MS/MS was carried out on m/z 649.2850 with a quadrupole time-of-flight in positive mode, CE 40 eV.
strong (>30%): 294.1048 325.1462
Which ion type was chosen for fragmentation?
[2M+H]+
Monoisotopic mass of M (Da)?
324.1386
Predicted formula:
C18H17FN4O
Fragmentation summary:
325.1462 C18H18FN4O+
